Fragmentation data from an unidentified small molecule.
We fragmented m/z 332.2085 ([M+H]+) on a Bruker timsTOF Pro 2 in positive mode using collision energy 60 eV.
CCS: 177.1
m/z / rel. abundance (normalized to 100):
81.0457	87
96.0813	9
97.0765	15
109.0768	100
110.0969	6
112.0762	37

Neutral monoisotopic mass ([M+H]+): 332.2085 - 1.0073 = 331.2012 Da
Accurate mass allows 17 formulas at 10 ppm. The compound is C17H25N5O2 (+1.2 ppm, 8 rings plus double bonds).
Annotated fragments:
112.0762 C6H10NO+, loss of C11H16N4O
110.0969 C7H12N+, loss of C10H14N4O2
109.0768 C6H9N2+, loss of C11H17N3O2
97.0765 C5H9N2+, loss of C12H17N3O2
96.0813 C6H10N+, loss of C11H16N4O2
81.0457 C4H5N2+, loss of C13H21N3O2
Correct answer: CCn1cncc1CN1CCCC(O)(Cc2nc(C3CC3)no2)C1 with formula C17H25N5O2
